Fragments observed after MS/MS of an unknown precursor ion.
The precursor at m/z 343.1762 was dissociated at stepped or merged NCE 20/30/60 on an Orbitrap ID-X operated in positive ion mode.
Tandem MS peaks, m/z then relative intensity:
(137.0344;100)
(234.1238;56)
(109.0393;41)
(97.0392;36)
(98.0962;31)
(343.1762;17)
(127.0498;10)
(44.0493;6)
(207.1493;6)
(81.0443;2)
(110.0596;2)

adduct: [M+H]+
formula: C18H22N4O3
smiles: Cc1cccc(OCC2CCCN(C(=O)Cn3ncccc3=O)C2)n1
